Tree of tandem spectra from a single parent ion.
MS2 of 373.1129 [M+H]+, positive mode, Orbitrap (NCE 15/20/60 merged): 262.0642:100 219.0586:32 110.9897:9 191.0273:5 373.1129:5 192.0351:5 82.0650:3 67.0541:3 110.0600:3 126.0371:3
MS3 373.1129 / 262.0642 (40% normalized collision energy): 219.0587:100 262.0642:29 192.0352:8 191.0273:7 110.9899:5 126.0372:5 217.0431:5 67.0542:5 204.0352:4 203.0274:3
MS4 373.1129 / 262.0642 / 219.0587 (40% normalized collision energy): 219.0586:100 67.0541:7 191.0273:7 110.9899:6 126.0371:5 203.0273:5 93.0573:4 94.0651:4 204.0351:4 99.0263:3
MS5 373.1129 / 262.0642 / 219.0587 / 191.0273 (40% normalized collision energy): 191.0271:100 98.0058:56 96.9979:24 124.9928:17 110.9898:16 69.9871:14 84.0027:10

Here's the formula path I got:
C18H18FN4O2S+, minus C6H6FN gives C12H12N3O2S+, minus CHNO gives C11H11N2OS+, minus C2H4 gives C9H7N2OS+
Determine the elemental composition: C18H17FN4O2S. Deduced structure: O=C(Nc1ccc(F)cc1)N1CCC(c2nnc(-c3ccco3)s2)CC1.
